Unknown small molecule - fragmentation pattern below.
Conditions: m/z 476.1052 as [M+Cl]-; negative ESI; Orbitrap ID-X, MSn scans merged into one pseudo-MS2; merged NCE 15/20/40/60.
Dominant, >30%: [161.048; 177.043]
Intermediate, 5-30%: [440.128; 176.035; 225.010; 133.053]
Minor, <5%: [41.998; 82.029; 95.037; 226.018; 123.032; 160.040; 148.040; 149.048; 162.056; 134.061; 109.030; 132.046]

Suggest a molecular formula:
C22H23N3O5S
Name:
7-{[2-(2,3-DIHYDRO-1H-INDOLE-1-CARBONYL)PYRROLIDIN-1-YL]SULFONYL}-6-METHYL-3,4-DIHYDRO-2H-1,4-BENZOXAZIN-3-ONE
Structure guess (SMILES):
Cc1cc2c(cc1S(=O)(=O)N1CCCC1C(=O)N1CCc3ccccc31)OCC(=O)N2
